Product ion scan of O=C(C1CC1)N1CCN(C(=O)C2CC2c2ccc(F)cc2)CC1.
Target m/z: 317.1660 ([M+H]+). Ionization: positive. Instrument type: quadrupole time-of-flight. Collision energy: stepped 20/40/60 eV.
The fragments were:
(163.056 100) (C10H8FO+)
(145.045 77) (C10H6F+)
(155.118 57) (C8H15N2O+)
(135.061 43) (C9H8F+)
(249.140 40) (C14H18FN2O+)
(115.055 28) (C9H7+)
(87.092 23) (C4H11N2+)
(133.046 15) (C9H6F+)
(109.045 14) (C7H6F+)
(317.167 13) (C18H22FN2O2+)
(125.039 12) (C10H5+)
(173.052 8)
(162.048 2) (C10H7FO+)
CCS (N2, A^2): 181.5
